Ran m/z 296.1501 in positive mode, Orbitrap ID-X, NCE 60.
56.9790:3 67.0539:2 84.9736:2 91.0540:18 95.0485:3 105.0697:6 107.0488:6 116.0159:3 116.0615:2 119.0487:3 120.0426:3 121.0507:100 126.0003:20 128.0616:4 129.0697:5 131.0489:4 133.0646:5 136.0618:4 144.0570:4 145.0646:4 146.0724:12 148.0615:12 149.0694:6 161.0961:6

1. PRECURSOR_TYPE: [M+H]+
2. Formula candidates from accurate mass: C12H22FNO6 (-1.0 ppm), C16H17N5O (-1.6 ppm), C11H17F4N5 (+2.8 ppm); 10 CHNOPSFCl formulas within 5 ppm
3. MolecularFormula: C16H17N5O
4. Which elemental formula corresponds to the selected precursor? C16H18N5O+
5. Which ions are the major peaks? 146.0724 C10H10O+, 121.0507 C5H5N4+, 91.0540 C7H7+
6. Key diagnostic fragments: 91.0540 = benzyl/tropylium
7. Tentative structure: COc1ccc(C2CCCN2c2ccc3nncn3n2)cc1
8. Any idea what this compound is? 2-(4-methoxyphenyl)-1-{[1,2,4]triazolo[4,3-b]pyridazin-6-yl}pyrrolidine
